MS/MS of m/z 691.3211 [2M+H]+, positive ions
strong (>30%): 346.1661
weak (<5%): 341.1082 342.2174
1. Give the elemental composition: C19H23NO5
2. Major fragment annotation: 346.1661 C19H24NO5+
3. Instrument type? Bruker timsTOF Pro 2
4. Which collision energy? 20 eV
5. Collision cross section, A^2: 245.3
